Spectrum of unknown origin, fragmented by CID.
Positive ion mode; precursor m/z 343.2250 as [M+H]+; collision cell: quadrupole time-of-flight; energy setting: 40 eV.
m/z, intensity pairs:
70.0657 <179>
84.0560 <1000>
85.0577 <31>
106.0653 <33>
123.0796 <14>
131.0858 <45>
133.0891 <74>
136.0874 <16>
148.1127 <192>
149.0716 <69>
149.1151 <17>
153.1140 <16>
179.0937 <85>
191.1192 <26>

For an [M+H]+ ion, the uncharged species has mass 343.2250 - 1.0073 = 342.2177 Da.
25 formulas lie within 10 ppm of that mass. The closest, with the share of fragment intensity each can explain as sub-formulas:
C15H27FN6O2 -0.7 ppm, 98%
C18H26N6O +2.7 ppm, 98%
C15H30N6OS -7.2 ppm, 98%
Result: C18H26N6O (+2.7 ppm, RDBE 9). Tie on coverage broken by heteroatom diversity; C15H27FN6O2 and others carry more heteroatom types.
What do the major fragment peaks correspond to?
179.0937 C8H11N4O+, loss of C10H16N2
149.0716 C8H9N2O+, loss of C10H18N4
148.1127 C10H14N+, loss of C8H13N5O
133.0891 C9H11N+, loss of C9H16N5O
131.0858 C10H11+, loss of C8H16N6O
84.0560 C3H6N3+, loss of C15H21N3O
70.0657 C4H8N+, loss of C14H19N5O; pyrrolinium (proline/pyrrolidine immonium)
Possible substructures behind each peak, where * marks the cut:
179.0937 *C(=O)N1CCCC1c1nncn1C
149.0716 *Nc1cccc(CNC(*)=O)c1
148.1127 *Cc1cccc(NC(C)C)c1
133.0891 *c1cccc(NC(C)C)c1
The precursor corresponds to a C18H26N6O species with structure CC(C)Nc1cccc(CNC(=O)N2CCCC2c2nncn2C)c1.
